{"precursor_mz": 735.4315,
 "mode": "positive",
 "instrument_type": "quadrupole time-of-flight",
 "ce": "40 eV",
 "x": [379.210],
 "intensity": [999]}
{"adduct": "[2M+Na]+", "neutral_mass": "356.2212", "formula": "C20H28N4O2", "fragments": "379.210 C20H28N4NaO2+"}
